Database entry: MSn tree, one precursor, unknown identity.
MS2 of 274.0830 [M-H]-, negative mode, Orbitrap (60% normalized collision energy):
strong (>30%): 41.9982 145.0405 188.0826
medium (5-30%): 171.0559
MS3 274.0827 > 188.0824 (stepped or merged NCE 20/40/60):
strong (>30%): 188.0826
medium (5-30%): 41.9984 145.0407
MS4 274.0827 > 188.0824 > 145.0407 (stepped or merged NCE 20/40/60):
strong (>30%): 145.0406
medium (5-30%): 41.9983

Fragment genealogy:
C13H12N3O4- -(C3H2O3)-> C10H10N3O- -(C2H5N)-> C8H5N2O-
Question: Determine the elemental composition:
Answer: C13H13N3O4
Question: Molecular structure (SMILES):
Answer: CC(NC(=O)CC(=O)O)c1nc(=O)c2ccccc2[nH]1
